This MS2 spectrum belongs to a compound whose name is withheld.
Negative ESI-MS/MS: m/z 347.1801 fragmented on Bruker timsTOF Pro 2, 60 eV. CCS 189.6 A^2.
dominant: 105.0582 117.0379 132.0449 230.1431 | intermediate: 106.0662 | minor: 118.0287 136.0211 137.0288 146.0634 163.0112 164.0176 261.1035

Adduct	[M-H]-
Formula	C19H28N2O2S
Groups	amide; secondary amine; thioether; benzene ring; piperidine
Smiles	O=C(CC1CCNCC1)Nc1cccc(CSC2CCOCC2)c1
